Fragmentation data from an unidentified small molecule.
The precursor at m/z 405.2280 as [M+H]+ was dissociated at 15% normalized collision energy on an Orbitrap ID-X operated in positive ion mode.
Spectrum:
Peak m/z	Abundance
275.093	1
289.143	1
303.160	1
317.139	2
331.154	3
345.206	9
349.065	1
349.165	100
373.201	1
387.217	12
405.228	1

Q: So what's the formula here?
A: C23H32O6
Q: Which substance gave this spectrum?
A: 3-[5-hydroxy-7-methoxy-2,3-dimethyl-6-(3-methylbut-2-enyl)-4-oxo-2,3-dihydrochromen-8-yl]hexanoic acid
Q: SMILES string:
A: c1(O)c(CC=C(C)C)c(OC)c(C(CCC)CC(=O)O)c2c1C(=O)C(C)C(C)O2
